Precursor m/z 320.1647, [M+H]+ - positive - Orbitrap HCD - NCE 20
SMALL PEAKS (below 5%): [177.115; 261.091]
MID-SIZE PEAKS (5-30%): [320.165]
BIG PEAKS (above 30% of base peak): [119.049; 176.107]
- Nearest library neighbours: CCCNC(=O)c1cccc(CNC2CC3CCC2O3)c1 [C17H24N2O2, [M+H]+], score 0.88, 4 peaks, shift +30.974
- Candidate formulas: C13H23ClFN5O (-0.3 ppm), C21H21NO2 (+0.6 ppm), C16H21F4NO (+4.7 ppm); 15 CHNOPSFCl formulas within 5 ppm
- Give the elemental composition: C21H21NO2
- Sum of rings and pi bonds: 12
- Which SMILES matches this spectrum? CCCNC(=O)c1cccc(COc2ccc3ccccc3c2)c1
- Which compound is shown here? 3-[(2-naphthyloxy)methyl]-N-propylbenzamide
